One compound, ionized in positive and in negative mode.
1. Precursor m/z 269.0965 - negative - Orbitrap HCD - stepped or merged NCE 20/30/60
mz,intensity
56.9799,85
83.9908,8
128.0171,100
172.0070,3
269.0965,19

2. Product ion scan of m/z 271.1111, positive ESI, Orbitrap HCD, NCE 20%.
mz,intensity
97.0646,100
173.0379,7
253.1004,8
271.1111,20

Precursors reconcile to 270.1038 from 269.0965 as [M-H]-, 270.1038 from 271.1111 as [M+H]+.
formula: C12H18N2O3S
fragments: from the [M-H]- precursor, 128.0171 C5H6NOS-, 83.9908 C3H2NS-
smiles: CC(O)c1ncc(C(=O)NC2(C)CCOCC2)s1
